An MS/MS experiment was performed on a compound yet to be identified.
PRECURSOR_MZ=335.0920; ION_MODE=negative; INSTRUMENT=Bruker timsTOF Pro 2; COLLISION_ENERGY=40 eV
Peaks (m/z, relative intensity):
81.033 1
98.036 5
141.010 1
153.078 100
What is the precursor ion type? [M-H]-. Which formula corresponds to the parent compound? C15H17ClN4O3. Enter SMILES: N(C(=O)Cc1ccc(Cl)c(OC)c1)C1CCOC1c1ncn[nH]1.
